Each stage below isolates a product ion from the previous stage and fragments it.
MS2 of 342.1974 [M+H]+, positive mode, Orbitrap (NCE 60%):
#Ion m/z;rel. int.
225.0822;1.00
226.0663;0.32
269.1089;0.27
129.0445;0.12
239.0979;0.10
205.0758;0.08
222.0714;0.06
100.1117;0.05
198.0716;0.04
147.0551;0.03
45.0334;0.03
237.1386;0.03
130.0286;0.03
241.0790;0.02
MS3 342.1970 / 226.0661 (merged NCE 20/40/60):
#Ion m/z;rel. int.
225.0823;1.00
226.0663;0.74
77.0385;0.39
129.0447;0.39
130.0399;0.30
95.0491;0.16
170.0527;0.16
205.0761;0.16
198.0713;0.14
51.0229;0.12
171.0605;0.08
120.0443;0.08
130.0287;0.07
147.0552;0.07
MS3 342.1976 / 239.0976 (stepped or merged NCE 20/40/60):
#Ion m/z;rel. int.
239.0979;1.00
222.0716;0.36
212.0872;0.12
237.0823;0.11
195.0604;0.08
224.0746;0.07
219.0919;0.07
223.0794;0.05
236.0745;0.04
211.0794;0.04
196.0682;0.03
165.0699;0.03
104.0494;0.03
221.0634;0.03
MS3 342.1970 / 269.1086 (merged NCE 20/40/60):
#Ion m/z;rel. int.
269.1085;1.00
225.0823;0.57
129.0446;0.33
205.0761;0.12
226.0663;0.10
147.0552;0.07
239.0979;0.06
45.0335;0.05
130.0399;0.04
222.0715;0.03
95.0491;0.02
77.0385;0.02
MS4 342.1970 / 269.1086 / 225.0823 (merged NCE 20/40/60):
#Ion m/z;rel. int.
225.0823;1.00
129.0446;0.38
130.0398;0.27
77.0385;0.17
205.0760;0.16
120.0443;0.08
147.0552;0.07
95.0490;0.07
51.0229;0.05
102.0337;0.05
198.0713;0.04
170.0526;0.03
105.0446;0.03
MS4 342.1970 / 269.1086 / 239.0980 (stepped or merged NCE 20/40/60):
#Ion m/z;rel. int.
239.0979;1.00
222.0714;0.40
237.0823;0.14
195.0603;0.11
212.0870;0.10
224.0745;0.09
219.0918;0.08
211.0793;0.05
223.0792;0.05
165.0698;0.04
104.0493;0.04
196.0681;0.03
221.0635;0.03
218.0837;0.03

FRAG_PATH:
C20H25FN3O+, minus C6H16N2 gives C14H9FNO+
C20H25FN3O+, minus C5H13NO gives C15H12FN2+
C20H25FN3O+, minus C4H11N gives C16H14FN2O+, minus C2H4O gives C14H10FN2+
C20H25FN3O+, minus C4H11N gives C16H14FN2O+, minus CH2O gives C15H12FN2+
1. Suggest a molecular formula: C20H24FN3O
2. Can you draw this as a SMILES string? CCN(CC)CCN1C(=O)c2ccccc2NC1c1cccc(F)c1
